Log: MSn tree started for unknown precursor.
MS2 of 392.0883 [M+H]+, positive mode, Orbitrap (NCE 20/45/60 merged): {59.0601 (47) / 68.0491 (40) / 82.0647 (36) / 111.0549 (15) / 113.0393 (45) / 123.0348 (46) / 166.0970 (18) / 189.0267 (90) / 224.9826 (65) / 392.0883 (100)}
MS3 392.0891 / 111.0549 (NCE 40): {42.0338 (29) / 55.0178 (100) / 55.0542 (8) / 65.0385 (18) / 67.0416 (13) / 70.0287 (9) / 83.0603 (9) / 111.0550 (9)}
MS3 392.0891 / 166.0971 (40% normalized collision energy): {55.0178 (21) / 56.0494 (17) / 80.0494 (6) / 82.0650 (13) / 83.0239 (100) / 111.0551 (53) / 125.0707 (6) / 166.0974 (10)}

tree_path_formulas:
C15H17F3N3O4S+, minus C10H10F3NO3S gives C5H7N2O+
C15H17F3N3O4S+, minus C7H5F3O3S gives C8H12N3O+
Which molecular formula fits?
C15H16F3N3O4S
Enter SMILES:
c1cc(OC(F)(F)F)ccc1S(=O)(=O)N1CCCC(c2nc(C)no2)C1
